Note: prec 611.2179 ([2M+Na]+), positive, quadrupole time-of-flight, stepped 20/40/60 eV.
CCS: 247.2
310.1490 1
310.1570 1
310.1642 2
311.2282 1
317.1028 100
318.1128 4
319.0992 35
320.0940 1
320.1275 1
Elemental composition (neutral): C15H19ClN2O2.
